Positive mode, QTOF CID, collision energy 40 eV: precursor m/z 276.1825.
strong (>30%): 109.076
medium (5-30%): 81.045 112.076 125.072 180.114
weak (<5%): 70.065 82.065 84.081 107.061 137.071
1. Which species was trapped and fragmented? [M+H]+
2. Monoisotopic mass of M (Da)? 275.1746
3. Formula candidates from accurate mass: C11H22FN5O2 (-1.9 ppm), C14H21N5O (+2.2 ppm), C12H26N3O2P (-3.8 ppm); 7 CHNOPSFCl formulas within 10 ppm
4. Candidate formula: C14H21N5O
5. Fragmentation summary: 180.114 C9H14N3O+; 125.072 C6H9N2O+; 112.076 C6H10NO+; 109.076 C6H9N2+; 107.061 C6H7N2+; 81.045 C4H5N2+
6. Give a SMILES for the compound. n1cccn1CC1CN(Cc2nccn2CC)CCO1
